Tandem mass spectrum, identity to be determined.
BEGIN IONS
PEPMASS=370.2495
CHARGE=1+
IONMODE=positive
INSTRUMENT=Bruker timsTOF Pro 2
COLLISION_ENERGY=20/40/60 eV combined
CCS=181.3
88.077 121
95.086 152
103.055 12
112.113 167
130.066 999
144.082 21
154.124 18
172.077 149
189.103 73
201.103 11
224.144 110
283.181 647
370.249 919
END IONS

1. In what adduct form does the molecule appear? [M+H]+
2. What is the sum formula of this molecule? C22H31N3O2
3. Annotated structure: O=C(CCc1c[nH]c2ccccc12)NCC1(N2CCOCC2)CCCCC1
